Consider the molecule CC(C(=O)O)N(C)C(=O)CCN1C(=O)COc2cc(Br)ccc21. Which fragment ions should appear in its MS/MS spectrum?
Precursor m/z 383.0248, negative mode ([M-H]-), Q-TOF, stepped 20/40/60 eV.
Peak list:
78.9182 15
110.0611 3
156.0666 32
195.9408 3
197.9555 30
225.9505 100
Collision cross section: 176.8
